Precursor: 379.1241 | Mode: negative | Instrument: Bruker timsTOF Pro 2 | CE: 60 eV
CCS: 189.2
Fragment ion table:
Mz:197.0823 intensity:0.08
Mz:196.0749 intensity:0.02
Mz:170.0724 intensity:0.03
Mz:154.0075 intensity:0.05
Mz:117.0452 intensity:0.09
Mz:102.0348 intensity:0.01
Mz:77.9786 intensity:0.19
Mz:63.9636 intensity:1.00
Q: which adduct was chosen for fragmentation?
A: [M-H]-
Q: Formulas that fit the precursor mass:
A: C15H23F3N4S2 (-0.6 ppm), C20H20N4O2S (+1.8 ppm), C13H24ClF3N2O5 (-3.2 ppm), C16H20N4O7 (-4.8 ppm), C9H26Cl2N8O2S (+9.8 ppm); 134 CHNOPSFCl formulas within 10 ppm
Q: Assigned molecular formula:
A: C20H20N4O2S
Q: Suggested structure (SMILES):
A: Cc1cc2nc(NCCS(=O)(=O)Cc3ccccc3)c3ccccc3n2n1
